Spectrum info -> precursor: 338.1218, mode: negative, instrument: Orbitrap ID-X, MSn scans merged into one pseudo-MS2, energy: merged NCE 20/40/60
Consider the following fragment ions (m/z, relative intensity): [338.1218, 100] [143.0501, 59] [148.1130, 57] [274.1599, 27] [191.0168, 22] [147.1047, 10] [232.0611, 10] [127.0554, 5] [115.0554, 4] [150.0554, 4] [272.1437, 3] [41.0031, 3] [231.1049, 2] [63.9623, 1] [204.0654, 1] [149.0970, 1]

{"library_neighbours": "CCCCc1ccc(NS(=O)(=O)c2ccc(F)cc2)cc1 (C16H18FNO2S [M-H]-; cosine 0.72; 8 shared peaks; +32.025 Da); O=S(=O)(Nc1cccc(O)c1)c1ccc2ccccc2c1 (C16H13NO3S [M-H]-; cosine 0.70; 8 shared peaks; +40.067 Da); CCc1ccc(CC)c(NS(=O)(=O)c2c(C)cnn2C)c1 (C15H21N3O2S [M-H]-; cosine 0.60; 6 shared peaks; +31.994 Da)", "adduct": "[M-H]-", "neutral_mass": "339.1293", "candidate_formulas": "C20H21NO2S (-0.7 ppm), C15H24F3NS2 (-3.4 ppm), C13H18FN7OS (+3.9 ppm); 25 CHNOPSFCl formulas within 5 ppm", "formula": "C20H21NO2S", "fragments": "191.0168 C10H7O2S-; 148.1130 C10H14N-; 147.1047 C10H13N-; 127.0554 C10H7-; 115.0554 C9H7-", "groups": "aniline nitrogen; sulfonamide; benzene ring", "smiles": "CCCCc1ccc(NS(=O)(=O)c2cccc3ccccc23)cc1"}
